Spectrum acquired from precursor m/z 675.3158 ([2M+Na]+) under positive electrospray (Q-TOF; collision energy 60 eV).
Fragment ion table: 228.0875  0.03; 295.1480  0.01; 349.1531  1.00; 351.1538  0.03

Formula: C19H22N2O3
Fragments: 349.1531 C19H22N2NaO3+
